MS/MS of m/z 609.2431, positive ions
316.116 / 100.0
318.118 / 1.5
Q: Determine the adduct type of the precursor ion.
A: [2M+Na]+
Q: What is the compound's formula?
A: C15H19NO5
Q: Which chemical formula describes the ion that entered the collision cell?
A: C30H38N2NaO10+
Q: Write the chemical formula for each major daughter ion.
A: 316.116 C15H19NNaO5+
Q: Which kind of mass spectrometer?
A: Bruker timsTOF Pro 2
Q: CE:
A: 20 eV
Q: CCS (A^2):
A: 237.7
